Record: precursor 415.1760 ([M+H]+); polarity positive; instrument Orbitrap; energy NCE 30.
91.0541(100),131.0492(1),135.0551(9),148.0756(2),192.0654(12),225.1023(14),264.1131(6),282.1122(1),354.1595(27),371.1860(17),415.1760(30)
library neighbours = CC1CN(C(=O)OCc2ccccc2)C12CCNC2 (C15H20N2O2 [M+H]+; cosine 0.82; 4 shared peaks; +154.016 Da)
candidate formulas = C20H26F3N2O2P (+0.8 ppm), C24H22N4O3 (-1.1 ppm), C18H33Cl2FN2OS (+3.0 ppm), C17H33ClFN2O2PS (+3.5 ppm); 70 CHNOPSFCl formulas within 5 ppm
formula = C24H22N4O3
fragments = 371.1860 C23H23N4O+, 264.1131 C16H14N3O+, 192.0654 C10H10NO3+, 91.0541 C7H7+
diagnostic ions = 91.0541 = benzyl/tropylium
smiles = CC(NC(=O)OCc1ccccc1)c1ccc(C(=O)Nc2ccnc3[nH]ccc23)cc1
